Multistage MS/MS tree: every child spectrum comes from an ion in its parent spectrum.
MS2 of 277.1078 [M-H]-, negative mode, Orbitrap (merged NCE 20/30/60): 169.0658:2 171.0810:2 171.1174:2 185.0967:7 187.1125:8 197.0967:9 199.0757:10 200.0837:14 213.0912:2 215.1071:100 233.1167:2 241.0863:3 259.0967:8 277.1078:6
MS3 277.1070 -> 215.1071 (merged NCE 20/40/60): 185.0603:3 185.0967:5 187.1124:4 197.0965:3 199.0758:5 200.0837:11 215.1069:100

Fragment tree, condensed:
C15H17O5- -(CH2O3)-> C14H15O2-
Formula	C15H18O5
Class	Lactones / Gamma butyrolactones
Smiles	C1(C)=C2C(=O)C=C(CO)C2C2OC(=O)C(C)C2C(O)C1
Name	11beta,13-Dihydrolactucin
